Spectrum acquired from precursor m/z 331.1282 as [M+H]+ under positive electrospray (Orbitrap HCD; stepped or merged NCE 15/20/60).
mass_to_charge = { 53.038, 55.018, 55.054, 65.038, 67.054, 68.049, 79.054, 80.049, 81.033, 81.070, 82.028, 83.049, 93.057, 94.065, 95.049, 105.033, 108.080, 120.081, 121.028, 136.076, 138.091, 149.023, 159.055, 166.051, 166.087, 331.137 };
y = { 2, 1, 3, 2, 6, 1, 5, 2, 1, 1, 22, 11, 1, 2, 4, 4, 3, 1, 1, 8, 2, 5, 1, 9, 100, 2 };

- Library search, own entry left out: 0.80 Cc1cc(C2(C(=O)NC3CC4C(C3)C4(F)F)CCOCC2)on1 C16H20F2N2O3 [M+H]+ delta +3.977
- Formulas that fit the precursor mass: C20H23ClS (+0.1 ppm), C17H18N2O5 (-2.0 ppm), C18H19FN2OS (+2.2 ppm), C9H20ClFN6O4 (-2.8 ppm), C11H24Cl2N4O3 (-4.9 ppm); 30 CHNOPSFCl formulas within 5 ppm
- Identify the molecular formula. C17H18N2O5
- What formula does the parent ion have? C17H19N2O5+
- Is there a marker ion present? 105.033 = benzoyl
- Proposed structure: Cc1cc(C2(NC(=O)c3cccc(C(=O)O)c3)CCOCC2)on1
- What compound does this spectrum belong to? 3-{[4-(3-methyl-1,2-oxazol-5-yl)oxan-4-yl]carbamoyl}benzoic acid
